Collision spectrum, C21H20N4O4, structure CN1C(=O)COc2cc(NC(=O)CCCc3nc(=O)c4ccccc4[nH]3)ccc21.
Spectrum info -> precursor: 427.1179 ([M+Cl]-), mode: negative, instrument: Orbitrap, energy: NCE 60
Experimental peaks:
120.045,5 <C7H6NO->; 135.056,13 <C7H7N2O->; 159.056,100 <C9H7N2O->; 171.057,34 <C10H7N2O->; 174.056,2 <C10H8NO2->; 177.067,14 <C9H9N2O2->; 213.067,9 <C12H9N2O2->; 231.078,4 <C12H11N2O3->
